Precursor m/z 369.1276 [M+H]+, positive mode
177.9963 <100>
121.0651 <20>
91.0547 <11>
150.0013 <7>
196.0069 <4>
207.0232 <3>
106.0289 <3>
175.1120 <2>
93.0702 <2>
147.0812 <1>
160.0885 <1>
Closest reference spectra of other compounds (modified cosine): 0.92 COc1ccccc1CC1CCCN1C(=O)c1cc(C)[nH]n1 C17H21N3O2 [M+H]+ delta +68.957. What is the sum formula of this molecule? C20H20N2O3S. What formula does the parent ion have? C20H21N2O3S+. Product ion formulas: 177.9963 C8H4NO2S+; 121.0651 C8H9O+; 91.0547 C7H7+. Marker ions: 91.0547 = benzyl/tropylium. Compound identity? 2-(furan-3-yl)-4-{2-[(2-methoxyphenyl)methyl]pyrrolidine-1-carbonyl}-1,3-thiazole. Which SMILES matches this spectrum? COc1ccccc1CC1CCCN1C(=O)c1csc(-c2ccoc2)n1. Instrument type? Bruker timsTOF Pro 2. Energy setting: 40 eV. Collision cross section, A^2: 183.1.
